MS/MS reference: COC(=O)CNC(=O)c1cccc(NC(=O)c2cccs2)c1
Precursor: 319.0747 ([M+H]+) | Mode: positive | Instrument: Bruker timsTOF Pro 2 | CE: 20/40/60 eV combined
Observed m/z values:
232.025/6
230.027/100 (C12H8NO2S+)
202.032/6 (C11H8NOS+)
201.025/5 (C11H7NOS+)
184.022/8 (C11H6NS+)
174.038/4 (C10H8NS+)
170.060/5
169.053/9
147.027/3
130.065/2
112.986/4
110.990/77 (C5H3OS+)
CCS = 177.4
